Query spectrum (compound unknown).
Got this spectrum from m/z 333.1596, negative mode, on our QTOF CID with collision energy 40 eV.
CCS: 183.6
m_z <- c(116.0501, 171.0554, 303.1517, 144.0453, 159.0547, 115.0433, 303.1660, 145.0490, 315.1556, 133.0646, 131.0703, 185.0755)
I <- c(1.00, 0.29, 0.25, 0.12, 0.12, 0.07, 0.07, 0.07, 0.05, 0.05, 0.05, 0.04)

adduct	[M-H]-
precursor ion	C21H21N2O2-
fragments	303.1517 C20H19N2O-, 171.0554 C10H7N2O-, 159.0547 C9H7N2O-, 144.0453 C9H6NO-, 133.0646 C9H9O-, 116.0501 C8H6N-, 115.0433 C8H5N-
formula	C21H22N2O2
groups	amide, alcohol, nitrile, benzene ring, piperidine
smiles	N#CCc1cccc(C(=O)N2CCC(c3ccccc3)C(CO)C2)c1
